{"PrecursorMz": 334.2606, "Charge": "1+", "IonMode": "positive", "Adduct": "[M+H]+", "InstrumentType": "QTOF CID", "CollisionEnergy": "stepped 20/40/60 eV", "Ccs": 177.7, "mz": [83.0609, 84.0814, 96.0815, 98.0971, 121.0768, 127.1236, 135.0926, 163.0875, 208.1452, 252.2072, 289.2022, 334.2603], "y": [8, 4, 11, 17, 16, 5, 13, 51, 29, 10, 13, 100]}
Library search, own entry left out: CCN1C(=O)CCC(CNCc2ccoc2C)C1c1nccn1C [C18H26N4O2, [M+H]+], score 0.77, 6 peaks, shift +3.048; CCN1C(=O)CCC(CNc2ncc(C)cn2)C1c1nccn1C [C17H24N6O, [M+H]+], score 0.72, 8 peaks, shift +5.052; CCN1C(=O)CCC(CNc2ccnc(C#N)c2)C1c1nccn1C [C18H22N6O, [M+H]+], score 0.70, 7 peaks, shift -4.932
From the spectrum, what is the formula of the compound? C18H31N5O
Determine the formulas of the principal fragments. 208.1452 C11H18N3O+, 163.0875 C9H11N2O+, 135.0926 C8H11N2+, 121.0768 C7H9N2+, 98.0971 C6H12N+
What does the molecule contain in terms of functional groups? lactam; secondary amine; tertiary amine; piperidine; imidazole
Please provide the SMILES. CCN1C(=O)CCC(CNC2CCN(C)CC2)C1c1nccn1C
